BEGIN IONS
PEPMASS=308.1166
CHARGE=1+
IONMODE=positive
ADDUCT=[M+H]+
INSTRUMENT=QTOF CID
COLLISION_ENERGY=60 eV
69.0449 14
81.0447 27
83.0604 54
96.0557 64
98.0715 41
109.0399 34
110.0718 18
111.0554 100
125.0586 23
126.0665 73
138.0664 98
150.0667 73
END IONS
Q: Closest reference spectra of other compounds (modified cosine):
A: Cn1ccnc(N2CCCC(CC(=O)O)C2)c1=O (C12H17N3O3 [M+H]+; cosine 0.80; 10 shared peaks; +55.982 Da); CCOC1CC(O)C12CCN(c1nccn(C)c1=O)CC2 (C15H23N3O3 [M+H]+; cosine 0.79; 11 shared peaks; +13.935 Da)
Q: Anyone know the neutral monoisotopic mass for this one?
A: 307.1088
Q: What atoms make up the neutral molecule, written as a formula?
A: C15H18ClN3O2
Q: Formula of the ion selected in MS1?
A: C15H19ClN3O2+
Q: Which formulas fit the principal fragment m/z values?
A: 150.0667 C7H8N3O+, 138.0664 C6H8N3O+, 111.0554 C5H7N2O+
Q: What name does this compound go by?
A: 3-{[2-(2-chlorophenoxy)butyl]amino}-1-methyl-1,2-dihydropyrazin-2-one
Q: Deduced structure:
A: CCC(CNc1nccn(C)c1=O)Oc1ccccc1Cl
